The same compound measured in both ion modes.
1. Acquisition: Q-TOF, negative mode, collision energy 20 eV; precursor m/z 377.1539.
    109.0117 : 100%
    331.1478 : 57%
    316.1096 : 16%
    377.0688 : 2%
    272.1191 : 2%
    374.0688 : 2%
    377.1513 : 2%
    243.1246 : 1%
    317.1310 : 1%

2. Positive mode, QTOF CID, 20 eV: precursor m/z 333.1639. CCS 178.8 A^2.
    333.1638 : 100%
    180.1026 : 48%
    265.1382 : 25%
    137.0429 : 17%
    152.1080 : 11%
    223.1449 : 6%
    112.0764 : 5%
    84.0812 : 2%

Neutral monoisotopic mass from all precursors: 332.1557 from 377.1539 as [M+HCOO]-, 332.1566 from 333.1639 as [M+H]+.
1. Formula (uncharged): C18H24N2O2S
2. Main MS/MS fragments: from the [M+HCOO]- precursor, 331.1478 C18H23N2O2S-; 109.0117 C6H5S-
3. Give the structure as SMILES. O=C(NCCSc1ccccc1)C1CCCN(C(=O)C2CC2)C1
4. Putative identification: 1-cyclopropanecarbonyl-N-[2-(phenylsulfanyl)ethyl]piperidine-3-carboxamide
